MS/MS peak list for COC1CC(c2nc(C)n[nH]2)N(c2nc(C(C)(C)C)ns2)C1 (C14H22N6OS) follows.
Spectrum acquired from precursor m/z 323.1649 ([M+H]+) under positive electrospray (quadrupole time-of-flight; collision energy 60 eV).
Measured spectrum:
67.042	163
68.050	143
71.991	165
78.035	223
84.056	163
93.045	239
98.048	163
110.072	748
125.017	195
134.072	999
148.075	164
165.078	274
Collision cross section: 173.2
